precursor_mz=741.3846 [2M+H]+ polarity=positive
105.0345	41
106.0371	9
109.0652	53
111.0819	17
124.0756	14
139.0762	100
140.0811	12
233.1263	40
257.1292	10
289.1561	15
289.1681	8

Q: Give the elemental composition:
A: C21H26N2O4
Q: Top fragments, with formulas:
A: 289.1561 C16H21N2O3+, 139.0762 C8H11O2+, 111.0819 C7H11O+, 109.0652 C7H9O+, 105.0345 C7H5O+
Q: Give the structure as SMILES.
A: COCC(NC(=O)C1CCN(C(=O)c2ccccc2)CC1)c1ccc(C)o1
Q: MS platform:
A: Bruker timsTOF Pro 2
Q: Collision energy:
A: 60 eV
Q: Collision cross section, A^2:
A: 286.4
